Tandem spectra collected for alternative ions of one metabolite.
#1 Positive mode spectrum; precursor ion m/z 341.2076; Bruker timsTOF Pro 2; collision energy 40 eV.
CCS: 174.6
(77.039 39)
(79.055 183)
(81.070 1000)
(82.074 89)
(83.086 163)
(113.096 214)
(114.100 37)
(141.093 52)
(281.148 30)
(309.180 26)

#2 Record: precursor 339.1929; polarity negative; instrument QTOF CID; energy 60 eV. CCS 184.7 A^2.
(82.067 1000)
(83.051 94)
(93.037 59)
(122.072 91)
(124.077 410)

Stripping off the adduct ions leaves 340.2003 from 341.2076 as [M+H]+, 340.2002 from 339.1929 as [M-H]-.
- Molecular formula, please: C17H28N2O5
- Write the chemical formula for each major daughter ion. from the [M+H]+ precursor, 113.096 C7H13O+, 83.086 C6H11+, 81.070 C6H9+, 79.055 C6H7+, 77.039 C6H5+
- Canonical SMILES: COCCC1(C(=O)N2CCN(C3(C(=O)O)CCOC3)CC2)CCC1
- Name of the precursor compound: 3-{4-[1-(2-methoxyethyl)cyclobutanecarbonyl]piperazin-1-yl}oxolane-3-carboxylic acid
